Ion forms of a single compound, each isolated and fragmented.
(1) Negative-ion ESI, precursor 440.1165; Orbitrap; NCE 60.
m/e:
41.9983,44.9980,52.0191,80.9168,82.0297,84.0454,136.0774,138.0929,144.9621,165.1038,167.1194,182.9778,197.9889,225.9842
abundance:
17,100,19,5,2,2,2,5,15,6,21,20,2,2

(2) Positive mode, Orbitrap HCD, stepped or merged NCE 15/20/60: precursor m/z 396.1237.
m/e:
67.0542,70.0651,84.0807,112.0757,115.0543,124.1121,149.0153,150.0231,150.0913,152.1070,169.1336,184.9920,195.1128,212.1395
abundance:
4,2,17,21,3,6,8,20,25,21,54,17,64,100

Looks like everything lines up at 395.1183 from 440.1165 as [M+HCOO]-; 395.1164 from 396.1237 as [M+H]+ neutral.
Formula: C19H23Cl2N3O2
Fragments: from the [M+H]+ precursor, 212.1395 C10H18N3O2+; 195.1128 C10H15N2O2+; 169.1336 C9H17N2O+; 152.1070 C9H14NO+; 150.0913 C9H12NO+
Smiles: C1C(=O)NCC1C1CCCCN1C(=O)NC1CCc2c1ccc(Cl)c2Cl
